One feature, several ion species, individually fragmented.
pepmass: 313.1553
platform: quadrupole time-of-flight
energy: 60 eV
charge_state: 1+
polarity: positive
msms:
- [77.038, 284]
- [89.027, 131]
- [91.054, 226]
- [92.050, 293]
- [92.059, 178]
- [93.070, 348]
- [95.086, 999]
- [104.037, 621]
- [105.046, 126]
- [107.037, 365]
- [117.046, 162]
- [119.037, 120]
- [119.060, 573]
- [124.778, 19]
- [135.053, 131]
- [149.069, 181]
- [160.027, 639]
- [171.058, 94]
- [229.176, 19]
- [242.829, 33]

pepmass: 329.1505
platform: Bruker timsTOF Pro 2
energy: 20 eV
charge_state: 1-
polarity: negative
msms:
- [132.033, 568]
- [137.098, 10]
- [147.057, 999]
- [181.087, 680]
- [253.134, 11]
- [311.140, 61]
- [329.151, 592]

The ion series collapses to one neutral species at 330.1586 from 313.1553 as [M+H-H2O]+, 330.1578 from 329.1505 as [M-H]-.
- Neutral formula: C18H22N2O4
- For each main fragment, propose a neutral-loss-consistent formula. from the [M-H]- precursor, 311.140 C18H19N2O3-, 181.087 C10H13O3-, 147.057 C8H7N2O-, 132.033 C7H4N2O-
- Structural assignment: COc1ccc(C#N)cc1NC(=O)CC1(C(=O)O)CCCCCC1
